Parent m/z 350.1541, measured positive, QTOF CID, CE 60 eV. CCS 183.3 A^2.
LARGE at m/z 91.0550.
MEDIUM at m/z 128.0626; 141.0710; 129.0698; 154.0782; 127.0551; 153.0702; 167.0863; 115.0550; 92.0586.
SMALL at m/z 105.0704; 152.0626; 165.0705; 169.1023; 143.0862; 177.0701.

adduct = [M+H]+
formula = C17H23N3O3S
smiles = CNS(=O)(=O)CCNC(=O)N1C2C=C(c3ccccc3)CC1CC2
name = N-[2-(methylsulfamoyl)ethyl]-3-phenyl-8-azabicyclo[3.2.1]oct-2-ene-8-carboxamide
